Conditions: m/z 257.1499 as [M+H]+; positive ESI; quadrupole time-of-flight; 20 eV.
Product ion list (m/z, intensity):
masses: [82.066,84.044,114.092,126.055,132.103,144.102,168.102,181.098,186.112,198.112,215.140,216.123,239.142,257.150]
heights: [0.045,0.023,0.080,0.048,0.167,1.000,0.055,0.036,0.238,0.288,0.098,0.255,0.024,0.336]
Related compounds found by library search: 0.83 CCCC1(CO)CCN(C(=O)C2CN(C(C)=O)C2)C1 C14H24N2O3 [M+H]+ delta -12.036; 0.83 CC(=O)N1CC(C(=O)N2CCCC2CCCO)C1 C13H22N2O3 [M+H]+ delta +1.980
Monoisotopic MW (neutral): 256.1423
Identify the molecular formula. C12H20N2O4
Fragment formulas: 215.140 C10H19N2O3+, 198.112 C10H16NO3+, 186.112 C9H16NO3+, 168.102 C9H14NO2+, 144.102 C7H14NO2+, 132.103 C6H14NO2+, 126.055 C6H8NO2+, 114.092 C6H12NO+
Give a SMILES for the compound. COC1CC(CO)N(C(=O)C2CN(C(C)=O)C2)C1
